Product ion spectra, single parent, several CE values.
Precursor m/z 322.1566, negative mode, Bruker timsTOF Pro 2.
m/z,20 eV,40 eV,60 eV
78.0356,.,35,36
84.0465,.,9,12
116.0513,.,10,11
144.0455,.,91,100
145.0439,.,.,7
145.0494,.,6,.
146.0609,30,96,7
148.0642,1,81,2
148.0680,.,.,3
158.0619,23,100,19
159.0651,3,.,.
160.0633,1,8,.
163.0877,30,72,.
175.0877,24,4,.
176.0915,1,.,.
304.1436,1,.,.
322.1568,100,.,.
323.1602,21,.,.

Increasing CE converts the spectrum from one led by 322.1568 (C19H20N3O2-) to one led by 144.0455 (C9H6NO-).
Which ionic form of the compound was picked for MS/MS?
[M-H]-
Determine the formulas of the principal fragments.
175.0877 C10H11N2O-; 163.0877 C9H11N2O-; 158.0619 C10H8NO-; 148.0642 C8H8N2O-; 146.0609 C9H8NO-; 144.0455 C9H6NO-; 116.0513 C8H6N-; 84.0465 C4H6NO-
Determine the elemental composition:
C19H21N3O2
Output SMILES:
CC(NC(=O)CCC1Cc2ccccc2NC1=O)c1ccncc1
